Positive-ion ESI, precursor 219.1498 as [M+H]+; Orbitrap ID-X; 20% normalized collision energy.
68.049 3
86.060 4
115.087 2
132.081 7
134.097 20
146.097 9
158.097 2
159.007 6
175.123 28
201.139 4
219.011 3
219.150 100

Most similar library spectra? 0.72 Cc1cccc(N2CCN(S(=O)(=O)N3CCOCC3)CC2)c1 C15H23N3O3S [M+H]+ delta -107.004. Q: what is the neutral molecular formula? C13H18N2O. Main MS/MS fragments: 175.123 C11H15N2+; 146.097 C10H12N+; 134.097 C9H12N+. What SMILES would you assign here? OC1CNCC1N1CCc2ccccc2C1.
